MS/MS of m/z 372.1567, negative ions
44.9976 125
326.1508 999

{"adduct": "[M+HCOO]-", "neutral_mass": "327.1583", "candidate_formulas": "C18H21N3O3 (+0.6 ppm), C13H24F3N3OS (-2.2 ppm), C12H27Cl2N5O (-2.3 ppm); 19 CHNOPSFCl formulas within 5 ppm", "formula": "C18H21N3O3", "neutral_losses": "CH2O2 (formic acid from the adduct) to 326.1508", "name": "N-(5,6-dimethoxy-2,3-dihydro-1H-inden-1-yl)-1,4,5,6-tetrahydrocyclopenta[c]pyrazole-3-carboxamide", "smiles": "COc1cc2c(cc1OC)C(NC(=O)c1n[nH]c3c1CCC3)CC2", "instrument": "Orbitrap ID-X", "collision_energy": "NCE 15"}
